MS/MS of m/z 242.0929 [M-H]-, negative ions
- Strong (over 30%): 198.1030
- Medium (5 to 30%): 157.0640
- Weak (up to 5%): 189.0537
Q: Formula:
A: C13H13N3O2
Q: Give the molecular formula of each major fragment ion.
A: 198.1030 C12H12N3-; 157.0640 C9H7N3-
Q: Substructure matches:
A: carboxylic acid; benzene ring
Q: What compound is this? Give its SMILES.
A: O=C(O)C1CCc2nnc(-c3ccccc3)n2C1
Q: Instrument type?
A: Orbitrap ID-X
Q: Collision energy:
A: 30% (normalized)
